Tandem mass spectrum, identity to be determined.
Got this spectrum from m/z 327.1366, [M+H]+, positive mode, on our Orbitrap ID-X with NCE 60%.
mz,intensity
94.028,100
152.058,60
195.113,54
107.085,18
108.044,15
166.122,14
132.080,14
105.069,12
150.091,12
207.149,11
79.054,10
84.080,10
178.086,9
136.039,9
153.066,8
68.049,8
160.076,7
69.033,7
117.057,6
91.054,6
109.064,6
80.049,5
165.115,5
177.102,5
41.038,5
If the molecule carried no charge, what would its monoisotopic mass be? 326.1300. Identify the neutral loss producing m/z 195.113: C5H8O2S. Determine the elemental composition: C15H22N2O4S. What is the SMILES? CC(C)Cc1cc(C(=O)NC2(C)CCS(=O)(=O)C2)cc(=O)[nH]1.
